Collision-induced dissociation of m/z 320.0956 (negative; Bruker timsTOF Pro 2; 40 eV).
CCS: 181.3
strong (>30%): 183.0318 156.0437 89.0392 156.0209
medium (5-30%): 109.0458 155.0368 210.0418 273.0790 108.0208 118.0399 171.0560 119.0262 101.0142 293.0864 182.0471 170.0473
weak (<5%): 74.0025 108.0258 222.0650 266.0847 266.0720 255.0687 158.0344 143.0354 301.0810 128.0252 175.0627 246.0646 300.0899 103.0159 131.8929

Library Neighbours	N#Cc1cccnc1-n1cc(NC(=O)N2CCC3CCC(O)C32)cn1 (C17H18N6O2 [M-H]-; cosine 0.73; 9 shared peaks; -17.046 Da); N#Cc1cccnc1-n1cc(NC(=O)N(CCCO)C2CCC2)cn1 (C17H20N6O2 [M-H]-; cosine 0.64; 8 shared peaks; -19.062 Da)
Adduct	[M-H]-
Formula	C17H12FN5O
Smiles	Cc1ccc(C(=O)Nc2cnn(-c3ncccc3C#N)c2)c(F)c1
Name	N-[1-(3-cyanopyridin-2-yl)-1H-pyrazol-4-yl]-2-fluoro-4-methylbenzamide
